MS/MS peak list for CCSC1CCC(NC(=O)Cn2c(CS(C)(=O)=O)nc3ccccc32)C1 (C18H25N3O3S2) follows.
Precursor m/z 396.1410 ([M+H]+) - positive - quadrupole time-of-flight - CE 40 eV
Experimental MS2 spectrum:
{"peakList": [[316.149, 7, "C17H22N3OS+"], [288.117, 7, "C15H18N3OS+"], [256.145, 67, "C15H18N3O+"], [229.121, 2], [216.114, 31, "C12H14N3O+"], [190.098, 12, "C10H12N3O+"], [188.082, 17, "C10H10N3O+"], [173.071, 4, "C10H9N2O+"], [146.084, 100, "C9H10N2+"], [145.077, 5, "C9H9N2+"], [133.076, 89, "C8H9N2+"], [131.061, 12, "C8H7N2+"], [125.084, 3, "C7H11NO+"], [124.076, 3, "C7H10NO+"], [96.081, 2, "C6H10N+"], [82.066, 5, "C5H8N+"]]}
Collision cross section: 196.5
